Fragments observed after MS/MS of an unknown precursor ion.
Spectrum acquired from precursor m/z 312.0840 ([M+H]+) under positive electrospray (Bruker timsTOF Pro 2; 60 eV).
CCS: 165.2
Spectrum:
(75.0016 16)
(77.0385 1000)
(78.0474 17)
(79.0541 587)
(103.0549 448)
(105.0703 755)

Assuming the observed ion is [M+H]+, M is 312.0840 - 1.0073 = 311.0767 Da.
Of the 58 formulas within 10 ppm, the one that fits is C13H17N3O2S2 (+1.6 ppm, RDBE 7).
Which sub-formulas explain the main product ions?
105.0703 C8H9+, loss of C5H9N3O2S2
103.0549 C8H7+, loss of C5H11N3O2S2
79.0541 C6H7+, loss of C7H11N3O2S2
77.0385 C6H5+, loss of C7H13N3O2S2; phenyl
For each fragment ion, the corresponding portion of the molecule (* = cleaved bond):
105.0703 *CCc1ccccc1
103.0549 *CCc1ccccc1
79.0541 *c1ccccc1
77.0385 *c1ccccc1
Best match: CC(C)c1nnc(NS(=O)(=O)CCc2ccccc2)s1 [C13H17N3O2S2]
